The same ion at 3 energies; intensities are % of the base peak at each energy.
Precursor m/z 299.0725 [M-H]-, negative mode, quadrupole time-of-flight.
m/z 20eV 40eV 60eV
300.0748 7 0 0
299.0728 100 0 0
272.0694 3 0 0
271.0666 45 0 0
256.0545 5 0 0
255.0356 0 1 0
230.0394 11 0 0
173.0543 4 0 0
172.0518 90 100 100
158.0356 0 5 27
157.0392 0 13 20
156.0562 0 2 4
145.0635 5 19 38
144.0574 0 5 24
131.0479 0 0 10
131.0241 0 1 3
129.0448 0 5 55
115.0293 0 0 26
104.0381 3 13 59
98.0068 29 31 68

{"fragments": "144.0574 C8H6N3-; 98.0068 C4H4NS-", "formula": "C13H12N6OS", "smiles": "Cc1ncc(C(=O)Nc2cccc(-n3nnnc3C)c2)s1"}
